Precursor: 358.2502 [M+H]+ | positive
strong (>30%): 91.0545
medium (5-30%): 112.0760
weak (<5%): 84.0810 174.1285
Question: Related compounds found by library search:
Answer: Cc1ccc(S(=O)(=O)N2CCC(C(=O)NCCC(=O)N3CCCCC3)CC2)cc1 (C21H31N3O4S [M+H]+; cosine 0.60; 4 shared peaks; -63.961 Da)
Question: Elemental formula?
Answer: C21H31N3O2
Question: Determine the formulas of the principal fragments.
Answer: 174.1285 C12H16N+; 112.0760 C6H10NO+; 91.0545 C7H7+; 84.0810 C5H10N+
Question: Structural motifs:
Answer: amide, tertiary amine, benzene ring, piperidine
Question: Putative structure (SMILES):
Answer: CC(=O)N1CCCC(C(=O)N(C)C2CCCN(Cc3ccccc3)C2)C1
Question: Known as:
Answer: 1-acetyl-N-(1-benzylpiperidin-3-yl)-N-methylpiperidine-3-carboxamide
Question: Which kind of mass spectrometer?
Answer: Bruker timsTOF Pro 2
Question: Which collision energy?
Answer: 60 eV
Question: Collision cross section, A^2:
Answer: 183.2
